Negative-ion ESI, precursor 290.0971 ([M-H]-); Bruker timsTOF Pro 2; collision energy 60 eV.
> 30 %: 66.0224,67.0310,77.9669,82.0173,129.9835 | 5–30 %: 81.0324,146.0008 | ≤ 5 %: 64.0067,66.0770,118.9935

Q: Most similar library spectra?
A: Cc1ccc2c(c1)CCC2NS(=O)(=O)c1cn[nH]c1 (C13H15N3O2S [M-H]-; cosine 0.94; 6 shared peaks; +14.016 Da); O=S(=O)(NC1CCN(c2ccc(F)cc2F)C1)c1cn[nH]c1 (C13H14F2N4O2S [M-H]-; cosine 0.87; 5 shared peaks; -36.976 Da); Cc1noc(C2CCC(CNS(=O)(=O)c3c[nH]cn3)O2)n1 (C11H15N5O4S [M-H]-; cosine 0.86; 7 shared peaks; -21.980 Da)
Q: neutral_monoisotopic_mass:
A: 291.1041
Q: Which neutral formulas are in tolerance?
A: C14H17N3O2S (+0.8 ppm), C9H20F2NO5P (-1.2 ppm), C13H19ClFNO3 (+2.2 ppm), C11H15F2N3O4 (+4.5 ppm); 35 CHNOPSFCl formulas within 10 ppm
Q: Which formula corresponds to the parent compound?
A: C14H17N3O2S
Q: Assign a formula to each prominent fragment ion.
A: 129.9835 C3H2N2O2S-; 77.9669 NO2S-; 67.0310 C3H3N2-; 66.0224 C3H2N2-
Q: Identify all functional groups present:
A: sulfonamide; benzene ring; pyrazole
Q: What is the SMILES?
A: Cc1cc(C)c2c(c1)CCC2NS(=O)(=O)c1cn[nH]c1
